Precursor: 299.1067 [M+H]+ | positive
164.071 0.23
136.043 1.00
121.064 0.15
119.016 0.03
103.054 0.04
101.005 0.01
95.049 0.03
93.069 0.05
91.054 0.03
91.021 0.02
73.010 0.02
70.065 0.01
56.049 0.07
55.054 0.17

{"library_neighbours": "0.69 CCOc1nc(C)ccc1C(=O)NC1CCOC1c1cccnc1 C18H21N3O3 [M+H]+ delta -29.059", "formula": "C13H18N2O4S", "fragments": "164.071 C9H10NO2+, 136.043 C4H10NO2S+, 121.064 C8H9O+, 103.054 C8H7+, 93.069 C7H9+, 91.054 C7H7+, 56.049 C3H6N+, 55.054 C4H7+", "diagnostic_ions": "91.054 = benzyl/tropylium", "smiles": "O=C(NCCc1ccc(O)cc1)NC1CCS(=O)(=O)C1", "instrument": "Orbitrap ID-X", "collision_energy": "NCE 15/20/60 merged"}
